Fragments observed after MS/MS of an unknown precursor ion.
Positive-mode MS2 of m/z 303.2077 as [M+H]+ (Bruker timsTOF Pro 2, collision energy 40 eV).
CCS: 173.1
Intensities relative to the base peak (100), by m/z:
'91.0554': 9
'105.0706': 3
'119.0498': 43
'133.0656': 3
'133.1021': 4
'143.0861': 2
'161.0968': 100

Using [M+H]+, the arithmetic 303.2077 - 1.0073 gives 302.2004 Da for M.
How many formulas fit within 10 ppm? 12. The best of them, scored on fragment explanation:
C11H26N8S +1.0 ppm, 10%
C18H26N2O2 +3.3 ppm, 100%
C13H27ClN6 +6.1 ppm, 89%
C11H23FN8O +8.4 ppm, 10%
C13H24F2N6 -8.7 ppm, 11%
Record: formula C18H26N2O2; mass accuracy +3.3 ppm; RDBE 7; chosen by fragment support.
Subformula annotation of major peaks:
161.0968 C11H13O+, loss of C7H14N2O
133.1021 C10H13+, loss of C8H14N2O2
119.0498 C8H7O+, loss of C10H20N2O
105.0706 C8H9+, loss of C10H18N2O2
91.0554 C7H7+, loss of C11H20N2O2; benzyl/tropylium
Which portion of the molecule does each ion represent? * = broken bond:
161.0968 *Cc1cccc2c1OC(C)(C)C2
With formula C18H26N2O2, the structure that explains the spectrum is CNC(=O)C1CCN(Cc2cccc3c2OC(C)(C)C3)CC1.
